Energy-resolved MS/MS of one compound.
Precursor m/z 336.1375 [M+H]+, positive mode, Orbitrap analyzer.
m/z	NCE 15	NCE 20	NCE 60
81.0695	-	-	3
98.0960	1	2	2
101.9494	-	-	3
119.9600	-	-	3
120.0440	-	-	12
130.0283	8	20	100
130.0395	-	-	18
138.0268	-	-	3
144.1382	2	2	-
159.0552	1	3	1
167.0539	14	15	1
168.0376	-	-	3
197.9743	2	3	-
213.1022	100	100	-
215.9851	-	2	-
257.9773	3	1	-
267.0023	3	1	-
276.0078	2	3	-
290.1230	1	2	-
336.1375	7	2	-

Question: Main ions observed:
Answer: 213.1022 C13H13N2O+, 120.0440 C7H6NO+
Question: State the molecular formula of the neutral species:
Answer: C16H21N3O3S
Question: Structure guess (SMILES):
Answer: CCS(=O)(=O)N(C)C1CCN(C(=O)c2cccc(C#N)c2)CC1
